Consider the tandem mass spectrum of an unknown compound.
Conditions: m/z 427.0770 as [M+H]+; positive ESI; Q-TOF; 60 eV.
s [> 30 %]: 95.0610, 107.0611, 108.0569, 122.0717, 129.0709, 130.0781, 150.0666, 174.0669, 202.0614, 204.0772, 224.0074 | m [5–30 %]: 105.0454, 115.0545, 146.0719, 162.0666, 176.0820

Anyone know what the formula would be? C20H19BrN4O2
SMILES: CC1Cc2ccc(Br)cc2CN1C(=O)c1ccc(=O)n(-c2cnn(C)c2)c1
